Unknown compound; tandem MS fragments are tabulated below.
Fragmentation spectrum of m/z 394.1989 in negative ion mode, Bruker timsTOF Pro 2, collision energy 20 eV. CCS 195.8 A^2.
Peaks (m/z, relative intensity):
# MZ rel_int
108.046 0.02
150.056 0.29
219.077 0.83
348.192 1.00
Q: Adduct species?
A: [M+HCOO]-
Q: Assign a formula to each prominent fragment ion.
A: 348.192 C18H26N3O4-, 219.077 C11H11N2O3-, 150.056 C8H8NO2-
Q: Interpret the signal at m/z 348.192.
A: C18H26N3O4-
Q: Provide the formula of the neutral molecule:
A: C18H27N3O4
Q: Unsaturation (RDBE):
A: 7
Q: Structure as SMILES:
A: CCOC1CCN(C(=O)NCCOc2cccc(NC(C)=O)c2)CC1
